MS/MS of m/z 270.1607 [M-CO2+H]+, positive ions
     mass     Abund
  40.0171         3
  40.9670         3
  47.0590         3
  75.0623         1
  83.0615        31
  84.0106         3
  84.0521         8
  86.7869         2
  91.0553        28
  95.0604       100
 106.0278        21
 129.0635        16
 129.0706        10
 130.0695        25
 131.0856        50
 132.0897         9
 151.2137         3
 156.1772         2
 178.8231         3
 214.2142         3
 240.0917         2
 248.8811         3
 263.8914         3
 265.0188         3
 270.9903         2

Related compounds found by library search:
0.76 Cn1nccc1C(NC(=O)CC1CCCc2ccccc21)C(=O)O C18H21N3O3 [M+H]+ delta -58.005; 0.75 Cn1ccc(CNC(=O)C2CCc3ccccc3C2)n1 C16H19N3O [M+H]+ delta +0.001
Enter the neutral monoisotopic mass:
313.1426
Formulas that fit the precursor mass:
C8H21FN7O3P (+1.6 ppm), C17H19N3O3 (+2.0 ppm), C11H21F2N3O5 (-5.3 ppm), C10H16FN9O2 (+6.9 ppm), C17H22ClF2N (+7.6 ppm); 35 CHNOPSFCl formulas within 10 ppm
Formula:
C17H19N3O3
Structurally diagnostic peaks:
91.0553 = benzyl/tropylium
Compound:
2-(1-methyl-1H-pyrazol-5-yl)-2-[(1,2,3,4-tetrahydronaphthalen-2-yl)formamido]acetic acid
Compound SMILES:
Cn1nccc1C(NC(=O)C1CCc2ccccc2C1)C(=O)O
Instrument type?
Bruker timsTOF Pro 2
Collision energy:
60 eV
CCS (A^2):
174.0
